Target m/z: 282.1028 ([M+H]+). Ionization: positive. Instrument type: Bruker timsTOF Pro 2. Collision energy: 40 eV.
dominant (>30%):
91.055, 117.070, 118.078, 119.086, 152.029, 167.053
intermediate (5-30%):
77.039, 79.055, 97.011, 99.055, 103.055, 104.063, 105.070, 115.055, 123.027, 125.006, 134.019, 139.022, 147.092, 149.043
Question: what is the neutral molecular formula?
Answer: C11H15N5O2S
Question: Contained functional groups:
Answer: aniline nitrogen; sulfonamide; benzene ring
Question: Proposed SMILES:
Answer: CC(C)c1ccc(S(=O)(=O)Nc2nnn(C)n2)cc1
Question: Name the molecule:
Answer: N-(2-methyl-2H-1,2,3,4-tetrazol-5-yl)-4-(propan-2-yl)benzene-1-sulfonamide
